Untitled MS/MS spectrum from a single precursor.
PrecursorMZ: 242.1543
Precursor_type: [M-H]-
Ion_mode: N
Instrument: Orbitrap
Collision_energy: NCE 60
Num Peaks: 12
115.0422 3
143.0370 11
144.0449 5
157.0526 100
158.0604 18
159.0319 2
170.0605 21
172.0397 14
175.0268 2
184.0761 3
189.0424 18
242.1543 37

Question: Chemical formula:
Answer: C16H21NO
Question: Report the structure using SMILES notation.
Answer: CCCCCCCc1cc(=O)c2ccccc2[nH]1
Question: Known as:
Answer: 2-heptylquinolin-4(1H)-one
Question: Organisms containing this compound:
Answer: Ruta graveolens, Pseudomonas aeruginosa
